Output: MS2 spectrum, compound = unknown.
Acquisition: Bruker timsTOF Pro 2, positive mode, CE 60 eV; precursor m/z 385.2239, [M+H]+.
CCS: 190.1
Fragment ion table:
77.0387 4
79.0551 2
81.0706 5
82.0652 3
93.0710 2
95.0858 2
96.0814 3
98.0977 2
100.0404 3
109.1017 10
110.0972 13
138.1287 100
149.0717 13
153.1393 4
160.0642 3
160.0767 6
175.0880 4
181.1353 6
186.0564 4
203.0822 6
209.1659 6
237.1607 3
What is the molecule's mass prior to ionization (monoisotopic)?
384.2161
Assign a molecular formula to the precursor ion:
C21H29N4O3+
Which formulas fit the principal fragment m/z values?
209.1659 C12H21N2O+; 203.0822 C11H11N2O2+; 181.1353 C10H17N2O+; 149.0717 C8H9N2O+; 138.1287 C9H16N+; 110.0972 C7H12N+; 109.1017 C8H13+; 81.0706 C6H9+
Propose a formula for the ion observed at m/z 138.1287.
C9H16N+
Precursor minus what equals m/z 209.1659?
C9H8N2O2
Structurally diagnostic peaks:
77.0387 = phenyl
Which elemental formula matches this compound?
C21H28N4O3
How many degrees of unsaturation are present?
10
Substructures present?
amide; methoxy; secondary amine; benzene ring; piperidine
Canonical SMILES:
COc1ccc(-c2noc(CCC(=O)N3CCC4(CCNCC4)CC3)n2)cc1
